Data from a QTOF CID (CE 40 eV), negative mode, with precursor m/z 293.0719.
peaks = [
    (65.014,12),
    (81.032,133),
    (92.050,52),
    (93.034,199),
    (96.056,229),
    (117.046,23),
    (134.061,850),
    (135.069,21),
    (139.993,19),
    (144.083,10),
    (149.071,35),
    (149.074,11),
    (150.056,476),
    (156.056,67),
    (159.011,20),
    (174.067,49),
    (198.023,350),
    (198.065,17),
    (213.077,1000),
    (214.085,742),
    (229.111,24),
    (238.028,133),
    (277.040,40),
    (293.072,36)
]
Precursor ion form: [M-H]-. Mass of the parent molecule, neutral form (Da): 294.0787. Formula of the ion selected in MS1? C12H13N4O3S-. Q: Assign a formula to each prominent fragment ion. 198.023 C8H8NO3S-; 134.061 C8H8NO-; 96.056 C4H6N3-. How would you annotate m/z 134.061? C8H8NO-. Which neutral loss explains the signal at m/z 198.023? C4H5N3. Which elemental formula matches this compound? C12H14N4O3S. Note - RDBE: 8. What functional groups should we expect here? amide; aniline nitrogen; sulfonamide; benzene ring; pyrazole. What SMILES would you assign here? CNC(=O)c1ccc(S(=O)(=O)Nc2ccn(C)n2)cc1.
